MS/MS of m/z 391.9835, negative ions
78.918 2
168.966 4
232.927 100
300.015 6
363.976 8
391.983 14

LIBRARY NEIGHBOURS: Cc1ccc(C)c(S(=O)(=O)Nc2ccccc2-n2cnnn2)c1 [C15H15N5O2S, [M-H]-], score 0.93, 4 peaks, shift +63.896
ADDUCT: [M-H]-
NEUTRAL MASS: 392.9895
FORMULA: C14H12BrN5O2S
PRECURSOR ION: C14H11BrN5O2S-
SMILES: Cc1cc(S(=O)(=O)Nc2ccccc2-n2cnnn2)ccc1Br
NAME: 4-bromo-3-methyl-N-[2-(1H-1,2,3,4-tetrazol-1-yl)phenyl]benzene-1-sulfonamide
INSTRUMENT: Bruker timsTOF Pro 2
COLLISION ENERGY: 20 eV
CCS: 176.2
